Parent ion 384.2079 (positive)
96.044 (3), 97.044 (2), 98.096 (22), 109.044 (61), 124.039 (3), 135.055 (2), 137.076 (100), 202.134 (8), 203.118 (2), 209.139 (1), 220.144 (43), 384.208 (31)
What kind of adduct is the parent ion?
[M+H]+
MolecularFormula:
C22H26FN3O2
Peak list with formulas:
220.144 C12H18N3O+, 137.076 C9H10F+, 109.044 C7H6F+
Top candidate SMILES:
CC(C)(C(=O)N1CCC(CNC(=O)c2ccccn2)CC1)c1ccc(F)cc1
Instrument:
Orbitrap ID-X
Which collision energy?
merged NCE 20/30/60
